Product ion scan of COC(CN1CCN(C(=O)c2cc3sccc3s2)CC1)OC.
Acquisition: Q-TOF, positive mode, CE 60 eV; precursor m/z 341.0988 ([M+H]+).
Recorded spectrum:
strong (>30%): 166.9625 [C7H3OS2+] 138.9676 [C6H3S2+]
medium (5-30%): 94.9954
CCS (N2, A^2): 183.6
